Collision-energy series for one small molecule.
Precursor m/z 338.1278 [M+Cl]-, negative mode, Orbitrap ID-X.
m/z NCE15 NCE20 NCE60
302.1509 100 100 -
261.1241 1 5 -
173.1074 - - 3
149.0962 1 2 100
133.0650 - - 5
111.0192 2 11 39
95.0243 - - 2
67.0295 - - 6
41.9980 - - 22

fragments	302.1509 C16H20N3O3-, 41.9980 CNO-
formula	C16H21N3O3
smiles	N(C(=O)C(C)Oc1ccc(C(C)(C)C)cc1)c1nonc1C
